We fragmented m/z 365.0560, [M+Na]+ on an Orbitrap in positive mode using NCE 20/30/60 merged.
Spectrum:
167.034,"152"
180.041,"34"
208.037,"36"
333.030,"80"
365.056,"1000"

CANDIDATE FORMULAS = C17H14N2O4S (-1.9 ppm), C11H19ClF4O3S (-3.4 ppm), C12H17F2O7P (-3.6 ppm), C10H20ClN4O3PS (-4.2 ppm); 57 CHNOPSFCl formulas within 5 ppm
FORMULA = C17H14N2O4S
PRECURSOR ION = C17H14N2NaO4S+
FRAGMENTS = 333.030 C16H10N2NaO3S+; 208.037 C11H7NNaO2+; 180.041 C10H7NNaO+
SMILES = COC(=O)c1sccc1NC(=O)COc1cccc2cccnc12
